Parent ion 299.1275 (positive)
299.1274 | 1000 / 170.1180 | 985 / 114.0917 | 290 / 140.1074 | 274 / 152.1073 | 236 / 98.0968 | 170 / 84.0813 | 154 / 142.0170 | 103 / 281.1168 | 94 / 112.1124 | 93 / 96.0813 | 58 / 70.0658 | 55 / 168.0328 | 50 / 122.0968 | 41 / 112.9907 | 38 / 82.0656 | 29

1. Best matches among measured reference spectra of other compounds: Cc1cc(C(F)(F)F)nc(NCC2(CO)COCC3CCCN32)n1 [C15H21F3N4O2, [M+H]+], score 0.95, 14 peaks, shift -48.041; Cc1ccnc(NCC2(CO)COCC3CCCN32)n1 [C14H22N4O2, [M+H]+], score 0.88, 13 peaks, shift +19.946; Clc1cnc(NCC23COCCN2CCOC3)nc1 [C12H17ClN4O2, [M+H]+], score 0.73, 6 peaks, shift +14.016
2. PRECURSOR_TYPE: [M+H]+
3. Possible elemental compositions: C13H19ClN4O2 (+1.9 ppm), C19H19FS (+3.6 ppm), C16H23FS2 (-7.7 ppm), C16H15FN4O (-9.3 ppm); 36 CHNOPSFCl formulas within 10 ppm
4. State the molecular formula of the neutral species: C13H19ClN4O2
5. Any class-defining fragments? 70.0658 = pyrrolinium (proline/pyrrolidine immonium)
6. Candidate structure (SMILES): OCC1(CNc2ncc(Cl)cn2)COCC2CCCN21
7. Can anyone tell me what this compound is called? [(4R,8aS)-4-{[(5-chloropyrimidin-2-yl)amino]methyl}-hexahydro-1H-pyrrolo[2,1-c][1,4]oxazin-4-yl]methanol
8. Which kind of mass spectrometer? Bruker timsTOF Pro 2
9. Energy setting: stepped 20/40/60 eV
10. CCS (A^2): 164.6
